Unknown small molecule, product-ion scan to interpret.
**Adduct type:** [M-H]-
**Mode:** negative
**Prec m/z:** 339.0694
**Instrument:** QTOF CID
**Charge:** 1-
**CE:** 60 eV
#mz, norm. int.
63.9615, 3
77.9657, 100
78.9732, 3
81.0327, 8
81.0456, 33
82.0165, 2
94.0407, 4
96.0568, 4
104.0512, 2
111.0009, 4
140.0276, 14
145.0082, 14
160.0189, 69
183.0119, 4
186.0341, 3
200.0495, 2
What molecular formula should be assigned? C14H17ClN4O2S
Structural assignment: O=S(=O)(NC1CCN(c2ccc(Cl)cc2)C1)c1ccnn1C
